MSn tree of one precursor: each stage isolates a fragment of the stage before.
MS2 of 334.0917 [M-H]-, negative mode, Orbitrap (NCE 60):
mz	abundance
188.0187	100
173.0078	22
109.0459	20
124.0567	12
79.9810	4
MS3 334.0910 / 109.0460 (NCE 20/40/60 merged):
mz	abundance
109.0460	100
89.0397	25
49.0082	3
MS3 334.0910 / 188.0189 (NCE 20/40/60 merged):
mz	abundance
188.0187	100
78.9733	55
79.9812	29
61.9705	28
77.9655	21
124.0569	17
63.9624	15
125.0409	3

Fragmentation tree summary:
C17H17FNO3S-, minus C10H11NO3S gives C7H6F-
C17H17FNO3S-, minus C10H10O gives C7H7FNO2S-
Formula: C17H18FNO3S
Smiles: Cc1cc(F)ccc1S(=O)(=O)NCC1(O)Cc2ccccc2C1
